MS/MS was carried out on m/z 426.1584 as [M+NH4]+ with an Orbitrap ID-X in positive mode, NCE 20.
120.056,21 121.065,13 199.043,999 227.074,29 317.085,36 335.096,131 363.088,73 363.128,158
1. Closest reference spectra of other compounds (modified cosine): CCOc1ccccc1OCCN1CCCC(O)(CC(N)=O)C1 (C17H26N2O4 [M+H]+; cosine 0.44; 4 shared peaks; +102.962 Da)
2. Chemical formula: C20H24O7S
3. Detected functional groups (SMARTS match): carboxylic acid, benzene ring
4. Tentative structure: CCOC(Cc1ccc(OCCc2ccc(OS(C)(=O)=O)cc2)cc1)C(=O)O
5. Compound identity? Tesaglitazar
